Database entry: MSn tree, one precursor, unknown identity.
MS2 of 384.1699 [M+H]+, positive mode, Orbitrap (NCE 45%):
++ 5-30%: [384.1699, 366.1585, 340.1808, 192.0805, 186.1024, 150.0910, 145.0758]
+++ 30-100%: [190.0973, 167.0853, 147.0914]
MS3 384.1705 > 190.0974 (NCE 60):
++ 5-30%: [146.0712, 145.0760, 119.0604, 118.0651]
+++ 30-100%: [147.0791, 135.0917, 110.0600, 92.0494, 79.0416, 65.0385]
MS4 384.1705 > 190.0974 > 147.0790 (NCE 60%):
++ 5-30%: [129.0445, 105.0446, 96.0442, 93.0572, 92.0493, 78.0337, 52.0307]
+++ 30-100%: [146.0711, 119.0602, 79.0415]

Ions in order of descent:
C24H22N3O2+ -(C14H10O)-> C10H12N3O+ -(C2H3O)-> C8H9N3+
Which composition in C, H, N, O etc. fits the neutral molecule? C24H21N3O2. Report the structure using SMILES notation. Cc1nc2cccc(C)n2c(=O)c1NC(=O)Cc1ccc(-c2ccccc2)cc1.
